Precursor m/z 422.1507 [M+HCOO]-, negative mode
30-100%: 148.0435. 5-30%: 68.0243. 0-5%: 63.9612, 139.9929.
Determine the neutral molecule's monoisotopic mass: 377.1522. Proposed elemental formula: C17H23N5O3S. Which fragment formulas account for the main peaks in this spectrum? 148.0435 C5H10NO2S-; 68.0243 C2H2N3-; 63.9612 O2S-. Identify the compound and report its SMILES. O=C(NCCCn1cncn1)c1cccc(S(=O)(=O)N2CCCCC2)c1. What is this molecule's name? 3-(piperidine-1-sulfonyl)-N-[3-(1H-1,2,4-triazol-1-yl)propyl]benzamide. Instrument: Bruker timsTOF Pro 2. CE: 60 eV. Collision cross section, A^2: 272.8.
